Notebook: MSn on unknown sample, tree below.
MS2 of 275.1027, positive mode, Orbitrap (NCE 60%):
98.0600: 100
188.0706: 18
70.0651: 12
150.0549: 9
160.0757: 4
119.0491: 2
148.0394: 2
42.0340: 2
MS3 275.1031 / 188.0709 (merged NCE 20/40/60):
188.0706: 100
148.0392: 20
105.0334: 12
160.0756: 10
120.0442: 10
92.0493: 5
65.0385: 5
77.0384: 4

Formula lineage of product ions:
C14H15N2O4+, minus C3H5NO2 gives C11H10NO2+
ADDUCT	[M+H]+
FORMULA	C14H14N2O4
SMILES	c1cc(O)cc2c1CN(C1CCC(=O)N(C)C1=O)C2=O
